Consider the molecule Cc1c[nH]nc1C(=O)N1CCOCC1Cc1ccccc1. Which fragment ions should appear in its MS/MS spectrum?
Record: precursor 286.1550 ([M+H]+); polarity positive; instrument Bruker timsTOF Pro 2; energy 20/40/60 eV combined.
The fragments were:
strong (>30%): 109.040 152.082
medium (5-30%): 108.056 117.070 178.123 286.156
weak (<5%): 91.055 115.055
